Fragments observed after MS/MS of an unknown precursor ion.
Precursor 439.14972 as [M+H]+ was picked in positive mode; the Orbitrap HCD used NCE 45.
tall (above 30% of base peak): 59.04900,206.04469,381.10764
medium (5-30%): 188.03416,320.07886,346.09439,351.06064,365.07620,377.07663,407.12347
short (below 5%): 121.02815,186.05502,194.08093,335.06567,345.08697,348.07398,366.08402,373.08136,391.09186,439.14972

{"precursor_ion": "C23H23N2O7+", "fragments": "407.12347 C22H19N2O6+, 381.10764 C20H17N2O6+, 377.07663 C20H13N2O6+, 320.07886 C18H12N2O4+, 59.04900 C3H7O+", "formula": "C23H22N2O7", "groups": "methoxy, benzene ring, pyrimidine", "smiles": "COCCn1c(-c2cc(OC)c(OC)c(OC)c2)nc2oc3ccccc3c(=O)c2c1=O"}
